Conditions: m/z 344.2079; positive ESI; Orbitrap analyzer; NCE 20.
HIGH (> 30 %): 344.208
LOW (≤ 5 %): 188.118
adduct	[M+H]+
formula	C18H25N5O2
smiles	CC(C)(C)C(=O)NCc1nc(-c2ccc(N3CCCCC3)nc2)no1
